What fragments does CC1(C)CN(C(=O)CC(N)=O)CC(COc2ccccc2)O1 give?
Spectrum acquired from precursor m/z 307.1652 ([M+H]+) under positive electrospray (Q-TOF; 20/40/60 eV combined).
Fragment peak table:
307.1657 : 100 = C16H23N2O4+ | 289.1552 : 99 = C16H21N2O3+ | 133.0654 : 43 = C9H9O+ | 105.0704 : 34 = C8H9+ | 222.1496 : 31 = C13H20NO2+ | 213.1238 : 25 = C10H17N2O3+ | 196.0978 : 20 = C10H14NO3+
CCS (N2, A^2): 171.3
